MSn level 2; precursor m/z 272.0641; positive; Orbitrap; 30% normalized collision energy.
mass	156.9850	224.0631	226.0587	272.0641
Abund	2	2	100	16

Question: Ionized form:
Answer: [M+H]+
Question: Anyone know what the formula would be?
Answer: C11H8F3N3O2
Question: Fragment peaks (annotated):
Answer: 226.0587 C10H7F3N3+
Question: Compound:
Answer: 2-{[2-(trifluoromethyl)quinazolin-4-yl]amino}acetic acid
Question: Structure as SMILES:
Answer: O=C(O)CNc1nc(C(F)(F)F)nc2ccccc12
